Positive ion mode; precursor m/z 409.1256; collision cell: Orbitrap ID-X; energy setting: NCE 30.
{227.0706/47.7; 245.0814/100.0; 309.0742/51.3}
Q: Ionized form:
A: [M+Na]+
Q: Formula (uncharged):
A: C21H22O7
Q: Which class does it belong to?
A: Pyranocoumarins
Q: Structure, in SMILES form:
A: CC=C(C)C(=O)OC1c2c(ccc3ccc(=O)oc23)OC(C)(C)C1OC(C)=O
Q: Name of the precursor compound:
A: Pteryxin
Q: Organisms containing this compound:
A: Peucedanum japonicum, Seseli gummiferum, Seseli cuneifolium, Angelica keiskei, among others
